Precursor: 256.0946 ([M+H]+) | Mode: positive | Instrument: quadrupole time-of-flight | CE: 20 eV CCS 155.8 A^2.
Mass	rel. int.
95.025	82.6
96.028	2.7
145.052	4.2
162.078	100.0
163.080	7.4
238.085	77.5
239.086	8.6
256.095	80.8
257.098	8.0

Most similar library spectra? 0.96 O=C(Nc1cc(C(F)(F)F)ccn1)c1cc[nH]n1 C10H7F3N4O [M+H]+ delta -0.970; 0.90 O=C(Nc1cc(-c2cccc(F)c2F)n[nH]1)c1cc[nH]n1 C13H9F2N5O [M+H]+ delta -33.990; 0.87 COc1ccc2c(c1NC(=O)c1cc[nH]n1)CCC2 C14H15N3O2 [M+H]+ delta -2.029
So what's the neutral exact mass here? 255.0869
Formula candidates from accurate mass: C11H9N7O (+1.8 ppm), C10H13F4NO2 (-3.6 ppm), C6H15FN5O3P (-9.1 ppm); 24 CHNOPSFCl formulas within 10 ppm
Give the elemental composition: C11H9N7O
Product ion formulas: 238.085 C11H8N7+; 162.078 C7H8N5+; 145.052 C7H5N4+; 95.025 C4H3N2O+
Anyone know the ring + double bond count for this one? 11
Proposed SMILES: O=C(Nc1ccc(-n2cncn2)cn1)c1cc[nH]n1
